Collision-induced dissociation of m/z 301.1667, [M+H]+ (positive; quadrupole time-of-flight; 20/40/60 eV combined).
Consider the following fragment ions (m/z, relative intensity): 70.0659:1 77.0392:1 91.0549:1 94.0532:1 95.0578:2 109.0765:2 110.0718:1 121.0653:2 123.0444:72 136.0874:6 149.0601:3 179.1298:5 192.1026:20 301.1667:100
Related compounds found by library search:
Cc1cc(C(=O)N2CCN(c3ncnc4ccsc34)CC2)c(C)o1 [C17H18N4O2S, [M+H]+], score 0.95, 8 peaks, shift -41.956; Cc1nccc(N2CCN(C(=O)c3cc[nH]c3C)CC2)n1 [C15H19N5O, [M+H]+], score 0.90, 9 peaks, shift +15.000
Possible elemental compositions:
C16H20N4O2 (+2.7 ppm), C8H24N6O4S (+4.8 ppm), C15H24O6 (+7.1 ppm); 25 CHNOPSFCl formulas within 10 ppm
What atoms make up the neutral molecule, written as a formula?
C16H20N4O2
Top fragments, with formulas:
192.1026 C11H14NO2+; 179.1298 C9H15N4+; 136.0874 C7H10N3+; 123.0444 C7H7O2+
Which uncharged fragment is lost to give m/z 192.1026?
C5H7N3
Molecular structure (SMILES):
Cc1nccc(N2CCN(C(=O)c3c(C)coc3C)CC2)n1
